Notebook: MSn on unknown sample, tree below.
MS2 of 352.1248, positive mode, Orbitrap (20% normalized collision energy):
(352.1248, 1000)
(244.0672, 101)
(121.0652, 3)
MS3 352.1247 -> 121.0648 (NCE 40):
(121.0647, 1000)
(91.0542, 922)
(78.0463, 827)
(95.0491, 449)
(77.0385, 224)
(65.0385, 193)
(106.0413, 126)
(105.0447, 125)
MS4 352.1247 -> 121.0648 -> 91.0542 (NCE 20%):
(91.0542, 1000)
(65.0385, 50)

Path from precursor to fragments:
C17H23ClN3OS+ -(C9H14ClN3S)-> C8H9O+ -(CH2O)-> C7H7+
adduct	[M+H]+
formula	C17H22ClN3OS
smiles	CCN(CC)c1nc(SC)nc(Cl)c1Cc1ccc(OC)cc1
